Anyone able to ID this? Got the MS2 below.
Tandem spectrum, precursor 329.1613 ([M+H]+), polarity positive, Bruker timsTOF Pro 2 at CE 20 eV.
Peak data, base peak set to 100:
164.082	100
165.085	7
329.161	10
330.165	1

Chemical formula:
C17H20N4O3
Substance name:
N-(2-ethoxyphenyl)-2-{3-oxo-2H,3H,5H,6H,7H,8H-pyrido[4,3-c]pyridazin-6-yl}acetamide
Putative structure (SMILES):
CCOc1ccccc1NC(=O)CN1CCc2n[nH]c(=O)cc2C1
